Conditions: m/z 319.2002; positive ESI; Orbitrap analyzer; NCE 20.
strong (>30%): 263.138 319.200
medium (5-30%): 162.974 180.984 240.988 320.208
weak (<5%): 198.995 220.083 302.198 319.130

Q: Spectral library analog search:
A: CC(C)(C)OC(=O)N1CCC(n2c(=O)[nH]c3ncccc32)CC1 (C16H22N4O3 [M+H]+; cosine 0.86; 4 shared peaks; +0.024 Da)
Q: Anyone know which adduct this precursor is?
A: [M]+
Q: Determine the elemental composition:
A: C16H25N5O2
Q: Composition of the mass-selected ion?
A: C16H25N5O2+
Q: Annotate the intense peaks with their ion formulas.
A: 263.138 C12H17N5O2+, 220.083 C9H10N5O2+
Q: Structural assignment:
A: Cn1c(=O)n(CC(C)C)c(=O)c2c1nc1n2CCN1CC(C)C
